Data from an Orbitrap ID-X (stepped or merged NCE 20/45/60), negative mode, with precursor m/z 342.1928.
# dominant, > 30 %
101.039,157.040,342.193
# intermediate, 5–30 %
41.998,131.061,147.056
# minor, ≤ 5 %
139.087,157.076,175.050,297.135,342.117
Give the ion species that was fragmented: [M-H]-. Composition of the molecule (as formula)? C18H25N5O2. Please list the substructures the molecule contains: amide; urea; benzene ring; piperazine; pyrazole. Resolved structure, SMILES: c12ccccc1c(CC(=O)N1CCN(C(=O)N(C)C)CC1(C)C)[nH]n2.
